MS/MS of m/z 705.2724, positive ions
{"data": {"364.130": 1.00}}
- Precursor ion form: [2M+Na]+
- Composition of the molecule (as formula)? C15H23N3O4S
- MS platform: Bruker timsTOF Pro 2
- CE: 60 eV
- Collision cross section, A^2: 250.7
